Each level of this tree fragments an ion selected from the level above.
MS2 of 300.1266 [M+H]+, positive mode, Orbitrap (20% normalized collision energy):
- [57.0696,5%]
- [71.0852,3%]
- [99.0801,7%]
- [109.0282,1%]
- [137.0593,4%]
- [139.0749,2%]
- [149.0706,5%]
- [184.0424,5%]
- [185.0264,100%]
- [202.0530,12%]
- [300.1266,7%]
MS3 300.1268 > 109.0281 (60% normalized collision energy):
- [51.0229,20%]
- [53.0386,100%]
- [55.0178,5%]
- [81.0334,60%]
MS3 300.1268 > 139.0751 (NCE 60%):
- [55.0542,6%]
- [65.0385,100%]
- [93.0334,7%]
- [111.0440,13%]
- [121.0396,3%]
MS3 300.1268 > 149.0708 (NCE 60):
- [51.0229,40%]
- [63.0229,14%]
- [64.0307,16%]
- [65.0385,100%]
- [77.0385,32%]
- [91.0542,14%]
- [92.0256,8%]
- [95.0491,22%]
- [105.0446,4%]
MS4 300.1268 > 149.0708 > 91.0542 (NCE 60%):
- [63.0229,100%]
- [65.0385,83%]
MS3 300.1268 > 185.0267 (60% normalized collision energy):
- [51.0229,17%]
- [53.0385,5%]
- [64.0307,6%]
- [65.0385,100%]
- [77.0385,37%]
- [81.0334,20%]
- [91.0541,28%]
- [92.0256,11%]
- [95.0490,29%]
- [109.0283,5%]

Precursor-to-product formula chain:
C14H22NO4S+ -(C6H13NO)-> C8H9O3S+
Question: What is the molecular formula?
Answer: C14H21NO4S
Question: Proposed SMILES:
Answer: CCOc1ccc(S(=O)(=O)NC(=O)CC(C)(C)C)cc1
